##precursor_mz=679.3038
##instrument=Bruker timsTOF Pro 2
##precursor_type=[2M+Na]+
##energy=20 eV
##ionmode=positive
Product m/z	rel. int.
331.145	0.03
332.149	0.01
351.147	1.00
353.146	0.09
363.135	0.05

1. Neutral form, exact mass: 328.1569
2. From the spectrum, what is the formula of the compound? C14H24N4O3S
